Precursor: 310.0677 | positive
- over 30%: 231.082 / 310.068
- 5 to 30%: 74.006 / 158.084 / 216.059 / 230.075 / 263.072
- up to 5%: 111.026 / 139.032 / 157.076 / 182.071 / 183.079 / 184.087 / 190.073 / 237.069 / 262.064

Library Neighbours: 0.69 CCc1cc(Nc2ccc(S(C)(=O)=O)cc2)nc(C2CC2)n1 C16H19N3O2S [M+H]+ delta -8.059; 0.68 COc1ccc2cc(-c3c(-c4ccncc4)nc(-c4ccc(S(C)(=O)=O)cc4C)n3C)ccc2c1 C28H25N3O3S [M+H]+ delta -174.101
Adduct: [M+H]+
Formula: C13H15N3O2S2
Fragments: 263.072 C12H13N3O2S+; 231.082 C12H13N3S+; 230.075 C12H12N3S+; 216.059 C11H10N3S+; 184.087 C11H10N3+
Smiles: CSc1ncc(C)c(Nc2ccc(S(C)(=O)=O)cc2)n1
Instrument: Orbitrap ID-X
Collision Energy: NCE 20/60 merged
